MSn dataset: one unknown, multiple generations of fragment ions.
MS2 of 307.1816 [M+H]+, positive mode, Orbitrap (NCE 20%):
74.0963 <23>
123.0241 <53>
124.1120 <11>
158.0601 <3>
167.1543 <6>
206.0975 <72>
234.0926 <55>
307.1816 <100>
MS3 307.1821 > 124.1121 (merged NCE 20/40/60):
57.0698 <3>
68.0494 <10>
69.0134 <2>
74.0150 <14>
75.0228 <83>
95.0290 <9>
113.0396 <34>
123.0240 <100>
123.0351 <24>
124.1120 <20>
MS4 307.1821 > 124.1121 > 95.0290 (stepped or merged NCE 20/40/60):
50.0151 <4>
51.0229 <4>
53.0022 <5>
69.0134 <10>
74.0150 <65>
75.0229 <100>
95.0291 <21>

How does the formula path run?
C17H24FN2O2+ -(C9H10FNO2)-> C8H14N+
- Assigned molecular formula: C17H23FN2O2
- Give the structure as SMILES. CCCCNC(=O)C1CCN(C(=O)c2ccccc2F)CC1
- Known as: N-butyl-1-(2-fluorobenzoyl)piperidine-4-carboxamide
